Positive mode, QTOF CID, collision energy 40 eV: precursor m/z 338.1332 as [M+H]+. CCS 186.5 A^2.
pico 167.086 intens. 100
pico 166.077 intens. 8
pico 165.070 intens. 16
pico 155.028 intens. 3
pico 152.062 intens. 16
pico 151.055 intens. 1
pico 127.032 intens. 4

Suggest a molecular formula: C19H19N3OS
Key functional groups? amide; thioether; benzene ring; imidazole
Candidate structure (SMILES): Cn1ccnc1SCC(=O)NC(c1ccccc1)c1ccccc1
